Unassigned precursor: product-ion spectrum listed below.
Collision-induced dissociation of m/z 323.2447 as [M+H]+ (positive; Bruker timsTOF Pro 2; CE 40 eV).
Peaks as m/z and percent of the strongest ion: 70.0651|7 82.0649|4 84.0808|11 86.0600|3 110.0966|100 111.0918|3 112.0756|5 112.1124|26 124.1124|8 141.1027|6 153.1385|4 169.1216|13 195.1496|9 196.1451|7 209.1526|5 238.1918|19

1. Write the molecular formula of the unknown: C17H30N4O2
2. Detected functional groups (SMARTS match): amide; tertiary amine; piperazine; pyrrolidine
3. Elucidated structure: CC(=O)N1CCN(C2CN(C(C)C(=O)NC3CC3)CC2C)CC1
